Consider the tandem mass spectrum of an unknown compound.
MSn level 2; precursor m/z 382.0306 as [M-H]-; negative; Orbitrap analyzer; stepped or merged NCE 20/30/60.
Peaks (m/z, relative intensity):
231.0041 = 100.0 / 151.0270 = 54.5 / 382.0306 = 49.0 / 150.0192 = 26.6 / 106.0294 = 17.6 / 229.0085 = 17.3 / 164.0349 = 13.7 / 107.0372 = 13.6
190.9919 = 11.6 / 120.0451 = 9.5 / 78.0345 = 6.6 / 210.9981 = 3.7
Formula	C15H8F7NO3
Name	Nelonemdaz
Smiles	O=C(O)c1cc(NCc2c(F)c(F)c(C(F)(F)F)c(F)c2F)ccc1O
